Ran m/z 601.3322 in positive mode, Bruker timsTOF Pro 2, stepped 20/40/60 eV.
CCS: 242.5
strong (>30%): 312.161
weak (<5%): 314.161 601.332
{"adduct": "[2M+Na]+", "formula": "C14H27NO3S"}
